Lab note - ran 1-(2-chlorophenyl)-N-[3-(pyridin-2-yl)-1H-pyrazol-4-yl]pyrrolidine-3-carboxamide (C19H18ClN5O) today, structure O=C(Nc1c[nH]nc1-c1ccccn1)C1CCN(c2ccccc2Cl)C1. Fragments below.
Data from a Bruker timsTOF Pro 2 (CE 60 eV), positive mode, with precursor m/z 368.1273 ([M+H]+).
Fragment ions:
106.0659 (I=12) [C7H8N+]
111.0003 (I=34) [C6H4Cl+]
117.0577 (I=11) [C8H7N+]
130.0658 (I=13) [C9H8N+]
138.0112 (I=100) [C7H5ClN+]
140.0266 (I=10) [C7H7ClN+]
143.0738 (I=15) [C10H9N+]
144.0812 (I=11) [C10H10N+]
161.0829 (I=21) [C8H9N4+]
178.0426 (I=13) [C10H9ClN+]
180.0582 (I=47) [C10H11ClN+]
